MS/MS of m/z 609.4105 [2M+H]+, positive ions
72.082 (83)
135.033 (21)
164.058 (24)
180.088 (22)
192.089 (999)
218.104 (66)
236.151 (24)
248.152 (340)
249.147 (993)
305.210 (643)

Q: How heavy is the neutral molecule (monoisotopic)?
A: 304.2012
Q: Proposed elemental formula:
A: C15H24N6O
Q: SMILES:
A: CN1CCCN(c2nc3c(cnn3C(C)(C)C)c(=O)[nH]2)CC1
Q: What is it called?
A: 1-tert-butyl-6-(4-methyl-1,4-diazepan-1-yl)-1H,4H,5H-pyrazolo[3,4-d]pyrimidin-4-one
Q: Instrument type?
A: Bruker timsTOF Pro 2
Q: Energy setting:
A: 60 eV
Q: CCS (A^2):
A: 233.1
